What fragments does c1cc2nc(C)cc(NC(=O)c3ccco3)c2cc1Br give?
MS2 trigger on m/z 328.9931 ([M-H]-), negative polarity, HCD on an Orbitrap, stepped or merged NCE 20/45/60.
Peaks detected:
41.9980/0.058 CNO-
67.0183/0.165 C4H3O-
78.9182/0.462 Br-
260.9659/0.200 C11H6BrN2O-
328.9930/1.000 C15H10BrN2O2-
